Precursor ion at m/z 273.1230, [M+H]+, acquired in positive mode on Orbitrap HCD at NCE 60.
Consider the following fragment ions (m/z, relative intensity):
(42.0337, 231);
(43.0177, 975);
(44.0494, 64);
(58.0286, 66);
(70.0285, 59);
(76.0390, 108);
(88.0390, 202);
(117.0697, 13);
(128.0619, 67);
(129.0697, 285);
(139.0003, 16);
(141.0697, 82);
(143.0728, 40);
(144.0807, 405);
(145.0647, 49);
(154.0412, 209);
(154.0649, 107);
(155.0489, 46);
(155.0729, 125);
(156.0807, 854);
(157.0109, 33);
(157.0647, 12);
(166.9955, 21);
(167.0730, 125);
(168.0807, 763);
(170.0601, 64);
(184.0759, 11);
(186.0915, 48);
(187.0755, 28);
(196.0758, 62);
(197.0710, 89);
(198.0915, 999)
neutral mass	272.1161
precursor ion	C15H17N2O3+
fragments	198.0915 C13H12NO+, 168.0807 C12H10N+, 156.0807 C11H10N+, 154.0412 C11H6O+, 144.0807 C10H10N+, 129.0697 C10H9+, 43.0177 C2H3O+, 42.0337 C2H4N+
neutral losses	C2H5NO2 (glycine) to 198.0915
formula	C15H16N2O3
rdbe	9
groups	carboxylic acid, ketone, primary amine, aniline nitrogen, benzene ring
name	L-ANAP
smiles	CC(=O)c1ccc2cc(NCC(N)C(=O)O)ccc2c1
